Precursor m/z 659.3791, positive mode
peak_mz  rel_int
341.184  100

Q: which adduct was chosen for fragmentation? [2M+Na]+. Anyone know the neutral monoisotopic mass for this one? 318.1943. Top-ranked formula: C18H26N2O3. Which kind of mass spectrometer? Bruker timsTOF Pro 2. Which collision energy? 20/40/60 eV combined. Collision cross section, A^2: 254.4.
